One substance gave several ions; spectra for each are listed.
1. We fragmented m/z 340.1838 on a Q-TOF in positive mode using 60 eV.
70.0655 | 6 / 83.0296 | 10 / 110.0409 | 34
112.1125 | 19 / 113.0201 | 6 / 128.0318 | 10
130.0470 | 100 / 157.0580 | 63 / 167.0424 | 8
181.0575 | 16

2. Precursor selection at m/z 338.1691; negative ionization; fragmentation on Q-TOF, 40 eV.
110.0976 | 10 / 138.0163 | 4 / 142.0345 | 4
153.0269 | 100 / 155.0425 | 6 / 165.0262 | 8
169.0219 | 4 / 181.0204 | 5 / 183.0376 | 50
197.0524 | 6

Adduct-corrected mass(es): 339.1765 from 340.1838 as [M+H]+, 339.1764 from 338.1691 as [M-H]-.
Formula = C17H23F2N3O2
Fragments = from the [M-H]- precursor, 183.0376 C8H5F2N2O-, 165.0262 C8H3F2N2-, 155.0425 C7H5F2N2-, 153.0269 C7H3F2N2-, 110.0976 C7H12N-
Smiles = C1CC(C)N(C(=O)CNc2cc(F)c(F)cc2NC(C)=O)C(C)C1
